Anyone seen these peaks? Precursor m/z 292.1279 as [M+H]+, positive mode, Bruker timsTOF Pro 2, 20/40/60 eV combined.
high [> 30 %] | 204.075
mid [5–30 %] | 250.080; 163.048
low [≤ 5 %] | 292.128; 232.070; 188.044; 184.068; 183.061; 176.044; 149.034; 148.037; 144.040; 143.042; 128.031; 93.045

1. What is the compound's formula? C12H16F3N3O2
2. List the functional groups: ester, pyrimidine, trifluoromethyl
3. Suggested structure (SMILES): CC(C)OC(=O)C(C)N(C)c1nccc(C(F)(F)F)n1
